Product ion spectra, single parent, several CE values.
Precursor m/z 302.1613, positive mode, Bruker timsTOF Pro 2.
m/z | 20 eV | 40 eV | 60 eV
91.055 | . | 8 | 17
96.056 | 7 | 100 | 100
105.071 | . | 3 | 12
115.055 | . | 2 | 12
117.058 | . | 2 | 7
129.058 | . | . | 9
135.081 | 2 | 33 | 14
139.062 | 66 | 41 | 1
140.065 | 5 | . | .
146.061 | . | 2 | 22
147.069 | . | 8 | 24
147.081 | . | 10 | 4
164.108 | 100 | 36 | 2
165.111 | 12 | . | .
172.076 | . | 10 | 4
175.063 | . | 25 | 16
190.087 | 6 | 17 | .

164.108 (C10H14NO+) is most intense at low collision energy but is overtaken by 96.056 (C4H6N3+) at high collision energy.
1. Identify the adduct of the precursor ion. [M+H]+
2. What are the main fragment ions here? 190.087 C11H12NO2+, 175.063 C8H7N4O+, 164.108 C10H14NO+, 147.081 C10H11O+, 146.061 C9H8NO+, 139.062 C5H7N4O+, 135.081 C9H11O+, 115.055 C9H7+
3. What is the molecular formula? C15H19N5O2
4. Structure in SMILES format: COc1cccc2c1CCN(C(=O)NCc1ncnn1C)C2
